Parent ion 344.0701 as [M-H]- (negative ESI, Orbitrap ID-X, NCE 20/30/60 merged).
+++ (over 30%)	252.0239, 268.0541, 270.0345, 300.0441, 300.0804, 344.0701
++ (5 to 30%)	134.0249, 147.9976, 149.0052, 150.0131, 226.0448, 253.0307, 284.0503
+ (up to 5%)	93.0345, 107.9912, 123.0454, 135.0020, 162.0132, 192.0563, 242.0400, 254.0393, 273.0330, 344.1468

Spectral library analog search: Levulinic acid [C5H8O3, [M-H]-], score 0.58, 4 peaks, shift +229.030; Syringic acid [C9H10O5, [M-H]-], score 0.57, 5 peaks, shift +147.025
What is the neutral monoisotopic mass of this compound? 345.0783
What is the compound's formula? C16H15N3O4S
Parent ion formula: C16H14N3O4S-
Fragment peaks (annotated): 300.0804 C15H14N3O2S-, 300.0441 C14H10N3O3S-, 284.0503 C14H10N3O2S-, 270.0345 C13H8N3O2S-, 268.0541 C14H10N3OS-, 252.0239 C13H6N3OS-, 149.0052 C6H3N3S-, 147.9976 C6H2N3S-
What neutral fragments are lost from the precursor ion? CO2 (carbon dioxide) to 300.0804
Detected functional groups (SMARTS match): carboxylic acid, methoxy, benzene ring, thiophene, pyrimidine
Can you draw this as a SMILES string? COc1ccc(CNc2ncnc3c(C(=O)O)csc23)c(OC)c1
